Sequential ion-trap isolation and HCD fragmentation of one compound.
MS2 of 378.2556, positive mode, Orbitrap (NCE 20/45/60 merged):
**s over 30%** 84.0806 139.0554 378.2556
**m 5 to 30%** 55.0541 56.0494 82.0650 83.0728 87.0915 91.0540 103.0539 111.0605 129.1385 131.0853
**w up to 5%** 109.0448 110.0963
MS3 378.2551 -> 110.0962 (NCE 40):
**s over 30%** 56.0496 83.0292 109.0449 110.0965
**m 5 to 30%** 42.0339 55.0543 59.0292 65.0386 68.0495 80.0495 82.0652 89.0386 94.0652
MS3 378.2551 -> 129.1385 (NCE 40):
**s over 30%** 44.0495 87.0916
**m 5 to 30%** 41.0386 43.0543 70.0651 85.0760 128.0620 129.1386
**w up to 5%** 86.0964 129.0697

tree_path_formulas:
C21H33FN3O2+ -(C14H21FN2O2)-> C7H12N+
C21H33FN3O2+ -(C14H16FNO2)-> C7H17N2+
Precursor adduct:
[M+H]+
MolecularFormula:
C21H32FN3O2
Enter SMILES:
CC(Oc1cccc(F)c1)C(=O)N1CCC(N2CCN(C(C)C)CC2)CC1
